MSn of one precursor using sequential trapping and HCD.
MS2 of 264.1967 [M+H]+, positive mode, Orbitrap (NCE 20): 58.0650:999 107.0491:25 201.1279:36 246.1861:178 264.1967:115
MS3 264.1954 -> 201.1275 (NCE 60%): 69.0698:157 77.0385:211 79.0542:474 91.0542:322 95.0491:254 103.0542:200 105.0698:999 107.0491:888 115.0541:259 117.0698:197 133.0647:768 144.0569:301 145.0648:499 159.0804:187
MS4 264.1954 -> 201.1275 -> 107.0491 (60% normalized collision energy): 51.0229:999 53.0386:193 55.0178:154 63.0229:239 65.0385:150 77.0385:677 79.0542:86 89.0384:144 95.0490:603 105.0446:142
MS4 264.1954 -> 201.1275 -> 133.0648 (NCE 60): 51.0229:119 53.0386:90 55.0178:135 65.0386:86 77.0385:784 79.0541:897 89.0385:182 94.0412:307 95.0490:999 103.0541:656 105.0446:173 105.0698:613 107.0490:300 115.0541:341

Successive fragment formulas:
C16H26NO2+ -(C2H9NO)-> C14H17O+ -(C7H10)-> C7H7O+
C16H26NO2+ -(C2H9NO)-> C14H17O+ -(C5H8)-> C9H9O+
Formula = C16H25NO2
Class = Organooxygen compounds / Alcohols and polyols
Smiles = CN(C)CC(c1ccc(O)cc1)C1(O)CCCCC1
Name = Desvenlafaxine
